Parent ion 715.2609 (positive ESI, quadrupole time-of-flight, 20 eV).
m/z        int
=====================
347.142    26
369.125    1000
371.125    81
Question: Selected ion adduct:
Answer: [2M+Na]+
Question: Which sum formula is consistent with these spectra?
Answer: C18H22N2O3S
